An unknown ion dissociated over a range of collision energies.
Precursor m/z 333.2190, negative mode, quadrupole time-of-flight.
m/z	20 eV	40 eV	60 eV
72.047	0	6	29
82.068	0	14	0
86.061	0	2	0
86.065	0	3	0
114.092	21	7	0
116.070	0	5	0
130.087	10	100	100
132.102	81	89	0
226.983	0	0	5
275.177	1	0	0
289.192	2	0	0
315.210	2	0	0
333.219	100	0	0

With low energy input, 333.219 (C19H29N2O3-) is the prominent product ion; with high energy input, 130.087 (C6H12NO2-) is.
How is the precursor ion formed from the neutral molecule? [M-H]-. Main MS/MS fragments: 132.102 C6H14NO2-; 130.087 C6H12NO2-; 114.092 C6H12NO-; 82.068 C5H8N-; 72.047 C3H6NO-. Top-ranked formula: C19H30N2O3. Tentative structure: c1ccc(C2CCC(NC(=O)N(CC(C)O)C(C)CO)CC2)cc1.
